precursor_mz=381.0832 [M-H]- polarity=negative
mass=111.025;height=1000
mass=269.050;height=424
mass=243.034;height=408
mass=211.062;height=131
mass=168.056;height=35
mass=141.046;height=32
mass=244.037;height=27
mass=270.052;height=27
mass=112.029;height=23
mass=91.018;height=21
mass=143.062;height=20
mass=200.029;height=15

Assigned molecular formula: C19H15FN4O2S. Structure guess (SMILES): O=c1[nH]c(SCCOc2ccccc2F)nc2c1cnn2-c1ccccc1. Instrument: Bruker timsTOF Pro 2. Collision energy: 40 eV. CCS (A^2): 188.1.
